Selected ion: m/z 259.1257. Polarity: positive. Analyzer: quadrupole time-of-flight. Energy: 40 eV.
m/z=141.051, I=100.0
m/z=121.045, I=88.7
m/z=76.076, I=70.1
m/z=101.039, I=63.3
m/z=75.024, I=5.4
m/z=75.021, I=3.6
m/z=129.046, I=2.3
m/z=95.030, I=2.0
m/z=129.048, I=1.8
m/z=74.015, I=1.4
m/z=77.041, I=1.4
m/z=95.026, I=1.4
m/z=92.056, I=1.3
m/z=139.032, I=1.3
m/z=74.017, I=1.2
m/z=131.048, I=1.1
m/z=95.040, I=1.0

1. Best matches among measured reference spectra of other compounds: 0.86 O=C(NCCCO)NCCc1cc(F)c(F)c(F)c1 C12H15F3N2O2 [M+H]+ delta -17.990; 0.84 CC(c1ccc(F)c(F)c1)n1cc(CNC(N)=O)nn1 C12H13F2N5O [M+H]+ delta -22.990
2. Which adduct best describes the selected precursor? [M+H]+
3. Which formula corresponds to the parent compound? C12H16F2N2O2
4. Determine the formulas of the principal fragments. 141.051 C8H7F2+, 121.045 C8H6F+, 101.039 C8H5+, 76.076 C3H10NO+
5. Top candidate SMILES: C(O)CCNC(=O)NCCc1cc(F)ccc1F
6. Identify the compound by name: 1-[2-(2,5-difluorophenyl)ethyl]-3-(3-hydroxypropyl)urea
